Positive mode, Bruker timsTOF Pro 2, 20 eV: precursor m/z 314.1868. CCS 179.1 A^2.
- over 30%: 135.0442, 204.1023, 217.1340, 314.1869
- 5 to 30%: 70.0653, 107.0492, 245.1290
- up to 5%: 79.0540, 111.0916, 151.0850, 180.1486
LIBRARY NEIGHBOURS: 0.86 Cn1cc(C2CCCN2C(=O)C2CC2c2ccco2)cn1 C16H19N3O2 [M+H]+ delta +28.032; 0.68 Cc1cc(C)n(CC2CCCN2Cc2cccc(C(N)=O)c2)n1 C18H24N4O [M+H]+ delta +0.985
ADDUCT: [M+H]+
FORMULA: C18H23N3O2
PRECURSOR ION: C18H24N3O2+
FRAGMENTS: 217.1340 C13H17N2O+; 204.1023 C12H14NO2+; 135.0442 C8H7O2+; 107.0492 C7H7O+; 70.0653 C4H8N+
GROUPS: amide, pyrrolidine, furan, pyrazole
SMILES: Cc1nn(C)c(C)c1C1CCCN1C(=O)C1CC1c1ccco1
